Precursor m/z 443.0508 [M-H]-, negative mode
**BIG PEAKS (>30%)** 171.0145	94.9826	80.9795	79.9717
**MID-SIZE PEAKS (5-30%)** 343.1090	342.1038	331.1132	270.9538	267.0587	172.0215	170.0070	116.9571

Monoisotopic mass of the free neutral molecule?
444.0580
Q: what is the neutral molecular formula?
C18H21ClN2O5S2
Annotation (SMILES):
O=C(c1ccc(NS(=O)(=O)c2ccc(Cl)s2)cc1)N1CC(CO)C(CCO)C1
Instrument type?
Bruker timsTOF Pro 2
Collision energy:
60 eV
Collision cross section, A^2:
205.3
